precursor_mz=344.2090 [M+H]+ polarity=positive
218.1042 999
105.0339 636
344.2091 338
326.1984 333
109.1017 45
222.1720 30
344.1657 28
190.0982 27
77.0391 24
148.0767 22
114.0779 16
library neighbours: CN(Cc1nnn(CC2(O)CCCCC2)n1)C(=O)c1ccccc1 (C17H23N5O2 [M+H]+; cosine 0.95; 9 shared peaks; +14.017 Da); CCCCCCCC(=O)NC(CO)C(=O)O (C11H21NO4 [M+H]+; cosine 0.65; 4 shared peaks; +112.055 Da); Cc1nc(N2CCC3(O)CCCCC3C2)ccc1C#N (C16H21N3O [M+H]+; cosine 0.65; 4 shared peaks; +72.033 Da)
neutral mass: 343.2008
candidate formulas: C13H28F3N5S (-0.1 ppm), C18H25N5O2 (+2.6 ppm), C14H30FNO7 (+3.2 ppm), C18H33NOS2 (+4.0 ppm), C13H26ClN9 (+5.1 ppm); 28 CHNOPSFCl formulas within 10 ppm
formula: C18H25N5O2
fragments: 326.1984 C18H24N5O+; 218.1042 C10H12N5O+; 105.0339 C7H5O+
diagnostic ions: 105.0339 = benzoyl, 77.0391 = phenyl
rdbe: 9
smiles: CC1CCC(O)(Cn2nnc(CN(C)C(=O)c3ccccc3)n2)CC1
instrument: Bruker timsTOF Pro 2
collision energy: 20 eV
ccs: 188.4
